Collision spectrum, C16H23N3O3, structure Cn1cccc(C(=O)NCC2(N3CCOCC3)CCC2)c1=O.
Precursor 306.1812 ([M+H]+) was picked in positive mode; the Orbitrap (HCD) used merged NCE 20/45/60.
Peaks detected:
30-100%: [136.039 / 154.050 / 306.182]
5-30%: [219.113]
0-5%: [88.075 / 126.091 / 135.055 / 154.122 / 201.102]
